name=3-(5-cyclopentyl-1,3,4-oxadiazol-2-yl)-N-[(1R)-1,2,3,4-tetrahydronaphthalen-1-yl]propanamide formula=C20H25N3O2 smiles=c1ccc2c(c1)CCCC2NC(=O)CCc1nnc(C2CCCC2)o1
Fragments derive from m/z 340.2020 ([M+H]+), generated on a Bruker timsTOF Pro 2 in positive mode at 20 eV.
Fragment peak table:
**s [>30%]** 210.124 [C10H16N3O2+],131.086 [C10H11+]
**m [5-30%]** 193.098 [C10H13N2O2+]
**w [<5%]** 340.202 [C20H26N3O2+]
CCS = 194.1
